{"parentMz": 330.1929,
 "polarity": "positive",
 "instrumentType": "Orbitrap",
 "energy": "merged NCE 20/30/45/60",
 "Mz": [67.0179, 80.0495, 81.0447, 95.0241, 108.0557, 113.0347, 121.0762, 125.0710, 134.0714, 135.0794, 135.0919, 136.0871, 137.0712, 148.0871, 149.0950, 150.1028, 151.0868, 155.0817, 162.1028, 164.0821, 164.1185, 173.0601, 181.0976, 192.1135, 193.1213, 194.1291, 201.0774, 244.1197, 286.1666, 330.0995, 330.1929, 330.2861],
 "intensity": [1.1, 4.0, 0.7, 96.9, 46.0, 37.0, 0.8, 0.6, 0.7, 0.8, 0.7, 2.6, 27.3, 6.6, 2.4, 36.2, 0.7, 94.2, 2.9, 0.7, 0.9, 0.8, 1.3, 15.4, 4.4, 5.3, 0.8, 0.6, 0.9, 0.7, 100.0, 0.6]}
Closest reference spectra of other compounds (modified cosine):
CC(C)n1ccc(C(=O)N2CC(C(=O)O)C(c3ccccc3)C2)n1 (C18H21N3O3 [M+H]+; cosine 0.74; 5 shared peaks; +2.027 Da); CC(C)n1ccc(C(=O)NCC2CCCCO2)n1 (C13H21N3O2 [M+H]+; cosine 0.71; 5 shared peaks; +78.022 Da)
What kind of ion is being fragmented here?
[M+H]+
Anyone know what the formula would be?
C17H23N5O2
Product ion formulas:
194.1291 C10H16N3O+; 192.1135 C10H14N3O+; 150.1028 C8H12N3+; 148.0871 C8H10N3+; 137.0712 C7H9N2O+; 108.0557 C5H6N3+; 95.0241 C4H3N2O+; 80.0495 C5H6N+
Which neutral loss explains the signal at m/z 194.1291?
C7H8N2O
What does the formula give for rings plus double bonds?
9
Any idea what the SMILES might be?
c1cc(N(C)C(=O)c2ccn(C(C)C)n2)cnc1N1CCOCC1
